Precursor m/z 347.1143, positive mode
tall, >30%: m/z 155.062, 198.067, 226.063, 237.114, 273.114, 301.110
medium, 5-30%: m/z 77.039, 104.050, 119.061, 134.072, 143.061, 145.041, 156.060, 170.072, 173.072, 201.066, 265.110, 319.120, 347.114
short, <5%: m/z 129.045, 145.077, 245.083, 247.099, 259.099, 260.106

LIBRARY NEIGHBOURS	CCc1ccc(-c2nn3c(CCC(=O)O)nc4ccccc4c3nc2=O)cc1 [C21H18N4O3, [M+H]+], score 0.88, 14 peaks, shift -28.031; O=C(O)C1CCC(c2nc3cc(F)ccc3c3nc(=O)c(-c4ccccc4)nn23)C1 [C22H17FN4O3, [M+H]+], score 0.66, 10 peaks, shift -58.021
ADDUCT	[M+H]+
NEUTRAL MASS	346.1066
FORMULA	C19H14N4O3
FRAGMENTS	319.120 C18H15N4O2+; 301.110 C18H13N4O+; 273.114 C17H13N4+; 245.083 C15H9N4+; 77.039 C6H5+
NAME	3-{2-oxo-3-phenyl-2H-[1,2,4]triazino[2,3-c]quinazolin-6-yl}propanoic acid
SMILES	O=C(O)CCc1nc2ccccc2c2nc(=O)c(-c3ccccc3)nn12
INSTRUMENT	Bruker timsTOF Pro 2
COLLISION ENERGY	40 eV
CCS	179.1
